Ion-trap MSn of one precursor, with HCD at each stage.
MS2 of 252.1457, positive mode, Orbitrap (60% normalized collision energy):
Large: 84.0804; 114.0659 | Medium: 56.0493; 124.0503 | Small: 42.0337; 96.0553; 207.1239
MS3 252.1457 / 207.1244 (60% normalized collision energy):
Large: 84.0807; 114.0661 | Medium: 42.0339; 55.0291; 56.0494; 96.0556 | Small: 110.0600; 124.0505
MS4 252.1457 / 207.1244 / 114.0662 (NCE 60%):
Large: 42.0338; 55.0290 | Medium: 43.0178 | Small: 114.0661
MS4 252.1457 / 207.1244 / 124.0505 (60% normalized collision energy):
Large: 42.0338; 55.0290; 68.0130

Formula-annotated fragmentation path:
C11H18N5O2+, minus CH3NO gives C10H15N4O+, minus C5H9N gives C5H6N3O+
1. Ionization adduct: [M+H]+
2. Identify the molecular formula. C11H17N5O2
3. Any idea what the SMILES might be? Cc1nc(CC(=O)N2CCCCC2C(N)=O)n[nH]1
